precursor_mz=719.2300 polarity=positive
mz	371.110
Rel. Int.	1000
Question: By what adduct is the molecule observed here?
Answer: [2M+Na]+
Question: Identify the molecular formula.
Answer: C17H15F3N4O
Question: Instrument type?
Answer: Bruker timsTOF Pro 2
Question: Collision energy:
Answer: 20 eV
Question: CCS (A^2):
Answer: 255.1
